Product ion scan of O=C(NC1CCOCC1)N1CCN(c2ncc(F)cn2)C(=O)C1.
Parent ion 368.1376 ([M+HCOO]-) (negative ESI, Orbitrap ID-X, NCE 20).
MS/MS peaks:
44.998 100
61.988 7
322.131 13
